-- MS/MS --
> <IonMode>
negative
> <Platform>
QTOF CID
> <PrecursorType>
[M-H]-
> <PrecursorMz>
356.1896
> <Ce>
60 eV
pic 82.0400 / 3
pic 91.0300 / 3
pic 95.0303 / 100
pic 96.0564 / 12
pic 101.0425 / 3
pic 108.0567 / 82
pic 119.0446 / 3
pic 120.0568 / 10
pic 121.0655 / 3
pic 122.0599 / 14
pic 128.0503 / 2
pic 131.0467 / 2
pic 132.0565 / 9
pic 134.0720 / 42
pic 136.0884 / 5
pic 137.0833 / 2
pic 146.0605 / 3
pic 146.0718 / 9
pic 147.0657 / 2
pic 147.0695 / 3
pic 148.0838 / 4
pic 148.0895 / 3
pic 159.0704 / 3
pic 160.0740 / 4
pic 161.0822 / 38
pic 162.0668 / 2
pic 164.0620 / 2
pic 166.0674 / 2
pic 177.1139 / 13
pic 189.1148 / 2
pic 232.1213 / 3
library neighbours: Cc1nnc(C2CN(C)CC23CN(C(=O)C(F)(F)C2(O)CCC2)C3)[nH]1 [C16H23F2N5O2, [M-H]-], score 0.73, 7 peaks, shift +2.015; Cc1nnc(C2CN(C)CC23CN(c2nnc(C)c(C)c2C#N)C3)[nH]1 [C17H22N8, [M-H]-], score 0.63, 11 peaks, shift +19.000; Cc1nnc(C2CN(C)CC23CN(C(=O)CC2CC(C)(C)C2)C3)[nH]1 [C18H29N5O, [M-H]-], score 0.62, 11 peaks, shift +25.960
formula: C19H24FN5O
fragments: 177.1139 C9H13N4-; 161.0822 C8H9N4-; 134.0720 C7H8N3-; 122.0599 C7H8NO-; 120.0568 C6H6N3-; 108.0567 C5H6N3-; 96.0564 C4H6N3-; 95.0303 C6H4F-
smiles: CCc1ccc(F)cc1C(=O)N1CC2(CN(C)CC2c2nnc(C)[nH]2)C1
